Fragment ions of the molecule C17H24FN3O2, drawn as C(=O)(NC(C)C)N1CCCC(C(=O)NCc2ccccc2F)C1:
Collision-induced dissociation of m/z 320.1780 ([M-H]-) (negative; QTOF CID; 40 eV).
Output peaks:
+++ (>30%): m/z 131.0368 [C8H5NO-]
++ (5-30%): m/z 95.0291 [C6H4F-] 107.0498 [C7H7O-] 109.0785 180.0781 [C8H10N3O2-] 188.1070 [C12H14NO-] 215.1192 [C13H15N2O-]
+ (<5%): m/z 80.0506 [C5H6N-] 102.0350 [C7H4N-] 132.0471 198.0962
CCS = 176.2
